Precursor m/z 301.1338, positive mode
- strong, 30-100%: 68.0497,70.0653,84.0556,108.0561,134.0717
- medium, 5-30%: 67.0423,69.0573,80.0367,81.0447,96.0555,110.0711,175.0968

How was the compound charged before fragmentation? [M+H]+. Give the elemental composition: C12H20N4O3S. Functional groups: amide, sulfonamide, pyrrolidine, pyrazole. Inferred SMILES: CCCS(=O)(=O)N1CCC(n2ccc(NC(C)=O)n2)C1. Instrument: Bruker timsTOF Pro 2. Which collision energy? 60 eV. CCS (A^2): 165.6.
